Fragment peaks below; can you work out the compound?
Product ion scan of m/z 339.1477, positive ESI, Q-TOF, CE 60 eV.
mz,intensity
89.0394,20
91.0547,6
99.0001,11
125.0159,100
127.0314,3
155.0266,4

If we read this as [M+H]+, the neutral should be 339.1477 - 1.0073 = 338.1404 Da.
The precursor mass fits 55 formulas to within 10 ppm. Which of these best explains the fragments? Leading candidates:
C12H20F2N4O5 +0.7 ppm, 100%
C17H23ClN2O3 +2.1 ppm, 100%
C15H22N4O3S -2.5 ppm, 100%
C16H23N2O4P +2.6 ppm, 100%
The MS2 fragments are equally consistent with C17H23ClN2O3 and with C12H20F2N4O5; C17H23ClN2O3 is the formula (+2.1 ppm, RDBE 7).
Product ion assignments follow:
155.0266 C8H8ClO+, loss of C9H16N2O2
125.0159 C7H6Cl+, loss of C10H18N2O3; chlorobenzyl
99.0001 C5H4Cl+, loss of C12H20N2O3
91.0547 C7H7+, loss of C10H17ClN2O3; benzyl/tropylium
89.0394 C7H5+, loss of C10H19ClN2O3
Portions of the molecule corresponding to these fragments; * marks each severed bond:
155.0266 *Cc1cc(Cl)ccc1OC
125.0159 *Cc1cc(Cl)ccc1*
Answer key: 1-[(5-chloro-2-methoxyphenyl)methyl]-4-(oxolane-2-carbonyl)piperazine (C17H23ClN2O3); SMILES COc1ccc(Cl)cc1CN1CCN(C(=O)C2CCCO2)CC1
